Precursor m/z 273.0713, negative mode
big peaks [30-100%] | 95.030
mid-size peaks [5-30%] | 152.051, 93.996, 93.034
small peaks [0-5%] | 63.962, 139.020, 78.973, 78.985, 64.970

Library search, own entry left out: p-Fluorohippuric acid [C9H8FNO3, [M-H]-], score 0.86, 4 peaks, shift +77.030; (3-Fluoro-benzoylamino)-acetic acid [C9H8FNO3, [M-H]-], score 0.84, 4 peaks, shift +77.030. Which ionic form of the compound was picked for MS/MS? [M-H]-. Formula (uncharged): C11H15FN2O3S. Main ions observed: 152.051 C8H7FNO-; 95.030 C6H4F-; 93.996 CH4NO2S-. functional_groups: amide; sulfonamide; benzene ring; aryl fluoride. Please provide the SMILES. CN(CCNS(C)(=O)=O)C(=O)c1ccc(F)cc1. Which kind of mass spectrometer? Orbitrap ID-X. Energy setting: NCE 60.
